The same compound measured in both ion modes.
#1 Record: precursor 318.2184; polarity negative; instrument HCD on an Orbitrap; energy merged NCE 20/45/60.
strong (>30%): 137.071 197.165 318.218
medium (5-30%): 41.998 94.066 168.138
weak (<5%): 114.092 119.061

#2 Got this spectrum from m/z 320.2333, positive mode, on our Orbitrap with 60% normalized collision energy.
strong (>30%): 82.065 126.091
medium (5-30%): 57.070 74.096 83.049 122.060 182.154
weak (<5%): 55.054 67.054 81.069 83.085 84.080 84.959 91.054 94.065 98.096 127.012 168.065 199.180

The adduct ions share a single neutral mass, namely 319.2257 from 318.2184 as [M-H]-; 319.2260 from 320.2333 as [M+H]+.
1. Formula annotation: C18H29N3O2
2. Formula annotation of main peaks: from the [M-H]- precursor, 197.165 C11H21N2O-, 168.138 C10H18NO-, 137.071 C7H9N2O-, 94.066 C6H8N-, 41.998 CNO-
3. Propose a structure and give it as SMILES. CCCCNC(=O)CC1CCN(C(=O)c2[nH]c(C)cc2C)CC1
4. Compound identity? N-butyl-2-[1-(3,5-dimethyl-1H-pyrrole-2-carbonyl)piperidin-4-yl]acetamide
